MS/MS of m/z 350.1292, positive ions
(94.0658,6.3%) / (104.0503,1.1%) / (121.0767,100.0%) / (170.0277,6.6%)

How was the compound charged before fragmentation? [M+H]+
What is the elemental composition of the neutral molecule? C15H19N5O3S
Product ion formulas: 170.0277 C7H8NO2S+, 121.0767 C7H9N2+, 94.0658 C6H8N+
Best-matching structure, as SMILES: NS(=O)(=O)c1cccc(CNC(=O)NC2CCCc3cn[nH]c32)c1
MS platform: Bruker timsTOF Pro 2
Which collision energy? 40 eV
Collision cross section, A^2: 174.3
